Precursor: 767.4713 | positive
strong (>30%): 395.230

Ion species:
[2M+Na]+
Formula:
C22H32N2O3
Best-matching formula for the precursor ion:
C44H64N4NaO6+
Instrument:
Bruker timsTOF Pro 2
Which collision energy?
40 eV
CCS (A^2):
290.9
